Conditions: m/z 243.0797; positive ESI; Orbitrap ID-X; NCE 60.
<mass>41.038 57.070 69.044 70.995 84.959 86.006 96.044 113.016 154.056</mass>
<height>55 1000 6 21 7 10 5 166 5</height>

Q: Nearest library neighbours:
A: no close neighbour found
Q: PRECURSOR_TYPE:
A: [M+H]+
Q: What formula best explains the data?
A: C10H14N2O3S
Q: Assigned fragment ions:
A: 113.016 C4H5N2S+, 57.070 C4H9+, 41.038 C3H5+
Q: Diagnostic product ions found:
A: 57.070 = butyl cation
Q: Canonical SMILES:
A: CC(C)(C)C(=O)Nc1nc(CC(=O)O)cs1
